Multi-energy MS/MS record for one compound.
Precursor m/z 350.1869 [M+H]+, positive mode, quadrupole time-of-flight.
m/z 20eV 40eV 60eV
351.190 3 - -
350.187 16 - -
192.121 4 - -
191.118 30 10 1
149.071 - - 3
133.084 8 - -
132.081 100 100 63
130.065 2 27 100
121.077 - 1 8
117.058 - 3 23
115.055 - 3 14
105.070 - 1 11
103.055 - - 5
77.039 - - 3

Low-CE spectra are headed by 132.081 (C9H10N+); high-CE spectra are headed by 130.065 (C9H8N+).
Q: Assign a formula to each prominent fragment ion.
191.118 C11H15N2O+, 132.081 C9H10N+, 130.065 C9H8N+, 117.058 C8H7N+, 115.055 C9H7+, 105.070 C8H9+
Formula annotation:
C21H23N3O2
Any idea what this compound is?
N-(1-acetyl-1,2,3,4-tetrahydroquinolin-6-yl)-1,2,3,4-tetrahydroisoquinoline-3-carboxamide
Resolved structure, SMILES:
CC(=O)N1CCCc2cc(NC(=O)C3Cc4ccccc4CN3)ccc21
